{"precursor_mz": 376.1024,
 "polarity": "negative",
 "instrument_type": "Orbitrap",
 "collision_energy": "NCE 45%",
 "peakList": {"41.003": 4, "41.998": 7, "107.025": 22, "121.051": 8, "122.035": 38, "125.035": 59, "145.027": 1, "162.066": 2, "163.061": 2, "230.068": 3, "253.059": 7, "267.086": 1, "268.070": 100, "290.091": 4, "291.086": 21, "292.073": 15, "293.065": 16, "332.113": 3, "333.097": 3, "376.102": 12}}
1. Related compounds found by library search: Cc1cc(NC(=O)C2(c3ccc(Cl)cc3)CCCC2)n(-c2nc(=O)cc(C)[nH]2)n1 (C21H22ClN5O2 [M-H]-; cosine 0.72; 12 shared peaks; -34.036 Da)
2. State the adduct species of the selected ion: [M-H]-
3. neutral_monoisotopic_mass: 377.1100
4. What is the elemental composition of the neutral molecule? C17H14F3N5O2
5. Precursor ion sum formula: C17H13F3N5O2-
6. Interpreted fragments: 332.113 C16H13F3N5-; 268.070 C12H9F3N3O-; 253.059 C12H8F3N2O-; 122.035 C5H4N3O-; 107.025 C5H3N2O-; 41.998 CNO-
7. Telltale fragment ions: 41.998 = cyanate
8. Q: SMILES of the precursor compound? Cc1cc(NC(=O)c2cccc(C(F)(F)F)c2)n(-c2nc(=O)cc(C)[nH]2)n1
